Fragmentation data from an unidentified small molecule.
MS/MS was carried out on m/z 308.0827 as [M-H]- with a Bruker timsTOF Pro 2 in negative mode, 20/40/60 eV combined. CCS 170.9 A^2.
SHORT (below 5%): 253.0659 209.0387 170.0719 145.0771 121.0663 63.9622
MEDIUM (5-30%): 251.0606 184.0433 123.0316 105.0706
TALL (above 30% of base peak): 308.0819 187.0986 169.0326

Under [M-H]-, neutral M equals 308.0827 + 1.0073 = 309.0900 Da.
Of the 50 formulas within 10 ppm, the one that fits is C12H15N5O3S (+1.3 ppm, RDBE 8).
Peak-by-peak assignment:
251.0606 C10H11N4O2S-, loss of C2H3NO
184.0433 C8H10NO2S-, loss of C4H4N4O
169.0326 C8H9O2S-, loss of C4H5N5O
123.0316 C4H3N4O-, loss of C8H11NO2S
105.0706 C8H9-, loss of C4H5N5O3S
These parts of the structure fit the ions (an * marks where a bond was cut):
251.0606 *c1nn[nH]c1NS(=O)(=O)c1ccc(C)c(C)c1
184.0433 *NS(=O)(=O)c1ccc(C)c(C)c1
169.0326 *S(=O)(=O)c1ccc(C)c(C)c1
123.0316 *c1[nH]nnc1C(=O)NC
The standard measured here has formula C12H15N5O3S and structure CNC(=O)c1nn[nH]c1NS(=O)(=O)c1ccc(C)c(C)c1.
